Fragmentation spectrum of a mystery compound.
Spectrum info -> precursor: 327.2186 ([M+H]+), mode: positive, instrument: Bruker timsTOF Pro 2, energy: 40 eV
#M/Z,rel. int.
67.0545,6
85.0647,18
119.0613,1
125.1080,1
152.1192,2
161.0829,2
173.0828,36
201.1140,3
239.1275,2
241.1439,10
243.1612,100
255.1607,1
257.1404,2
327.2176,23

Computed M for [M+H]+: 327.2186 - 1.0073 = 326.2113
The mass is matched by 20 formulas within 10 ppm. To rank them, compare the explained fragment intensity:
C19H26N4O +2.0 ppm, 100%
C17H31N2O2P -3.0 ppm, 99%
C18H31ClN2O -3.6 ppm, 99%
C18H30O5 +6.1 ppm, 97%
C16H27FN4O2 -1.5 ppm, 92%
The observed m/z 239.1275 matches C14H15N4+, which is contained in C19H26N4O and absent from C17H31N2O2P.
Going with C19H26N4O here - most fragments fit it, +2.0 ppm off, RDBE 9.
The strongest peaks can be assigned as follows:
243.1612 C14H19N4+, loss of C5H8O
241.1439 C14H17N4+, loss of C5H10O
173.0828 C9H9N4+, loss of C10H18O
85.0647 C5H9O+, loss of C14H18N4
67.0545 C5H7+, loss of C14H20N4O
Interpreted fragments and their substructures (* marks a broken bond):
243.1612 *n1c(-c2ccccc2)nnc1N1CC(C)C(C)C1
241.1439 *n1c(-c2ccccc2)nnc1N1CC(C)C(C)C1
85.0647 *CC1CCCO1
Thus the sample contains 3-(3,4-dimethylpyrrolidin-1-yl)-4-{[(2R)-oxolan-2-yl]methyl}-5-phenyl-4H-1,2,4-triazole (C19H26N4O), drawn as CC1CN(c2nnc(-c3ccccc3)n2CC2CCCO2)CC1C.
